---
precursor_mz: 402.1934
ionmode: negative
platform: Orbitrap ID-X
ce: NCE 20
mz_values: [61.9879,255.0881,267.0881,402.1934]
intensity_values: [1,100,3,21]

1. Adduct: [M-H]-
2. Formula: C23H25N5O2
3. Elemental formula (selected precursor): C23H24N5O2-
4. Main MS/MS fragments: 255.0881 C13H11N4O2-
5. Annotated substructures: amide, lactam, benzene ring, pyridine, imidazole
6. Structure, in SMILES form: Cc1cc(C)c(N2CC(C(=O)NCc3ccnc(-n4ccnc4)c3)CC2=O)c(C)c1
